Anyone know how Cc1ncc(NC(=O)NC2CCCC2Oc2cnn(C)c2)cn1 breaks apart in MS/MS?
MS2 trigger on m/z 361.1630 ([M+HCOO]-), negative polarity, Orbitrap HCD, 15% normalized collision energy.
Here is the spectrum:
strong (>30%): 108.0562 [C5H6N3-] 315.1563 [C15H19N6O2-]
medium (5-30%): 217.1088 [C11H13N4O-]
